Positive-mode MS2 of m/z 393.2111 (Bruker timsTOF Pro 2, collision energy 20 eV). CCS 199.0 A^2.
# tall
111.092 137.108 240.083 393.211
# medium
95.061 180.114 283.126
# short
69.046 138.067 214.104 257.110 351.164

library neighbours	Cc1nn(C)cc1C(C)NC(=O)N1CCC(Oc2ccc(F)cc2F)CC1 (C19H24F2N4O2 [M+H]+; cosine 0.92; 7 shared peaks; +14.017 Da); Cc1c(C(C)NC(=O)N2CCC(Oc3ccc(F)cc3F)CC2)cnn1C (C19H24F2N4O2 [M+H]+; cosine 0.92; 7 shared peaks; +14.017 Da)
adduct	[M+H]+
candidate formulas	C13H26F2N10S (+1.9 ppm), C20H26F2N4O2 (+3.7 ppm), C16H31F3O7 (+4.2 ppm), C13H31F3N6S2 (+8.8 ppm), C17H33N2O6P (-9.7 ppm); 73 CHNOPSFCl formulas within 10 ppm
formula	C20H26F2N4O2
smiles	CC(NC(=O)N1CCC(Oc2ccc(F)cc2F)CC1)c1cnn(C(C)C)c1
